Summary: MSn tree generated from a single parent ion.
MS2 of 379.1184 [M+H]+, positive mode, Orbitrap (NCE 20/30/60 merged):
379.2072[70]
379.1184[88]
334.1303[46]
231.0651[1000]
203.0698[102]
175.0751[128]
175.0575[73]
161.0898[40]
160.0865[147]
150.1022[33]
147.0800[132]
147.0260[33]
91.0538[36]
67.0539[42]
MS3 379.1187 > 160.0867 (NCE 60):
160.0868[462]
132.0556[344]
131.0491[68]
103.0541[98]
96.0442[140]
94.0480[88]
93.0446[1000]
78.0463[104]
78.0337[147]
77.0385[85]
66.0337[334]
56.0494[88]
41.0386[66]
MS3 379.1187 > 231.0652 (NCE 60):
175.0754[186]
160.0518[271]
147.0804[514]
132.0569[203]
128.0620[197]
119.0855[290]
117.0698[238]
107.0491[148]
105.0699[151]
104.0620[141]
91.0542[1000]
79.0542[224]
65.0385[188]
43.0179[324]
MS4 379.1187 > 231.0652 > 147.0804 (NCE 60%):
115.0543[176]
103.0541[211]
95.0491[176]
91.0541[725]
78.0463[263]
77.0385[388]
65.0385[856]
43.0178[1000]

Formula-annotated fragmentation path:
C22H19O6+ -(C9H8O2)-> C13H11O4+
Question: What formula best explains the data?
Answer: C22H18O6
Question: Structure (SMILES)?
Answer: Cc1cc2oc(=O)c(C)c(C)c2c2c1C(=O)CC(c1ccc3c(c1)OCO3)O2
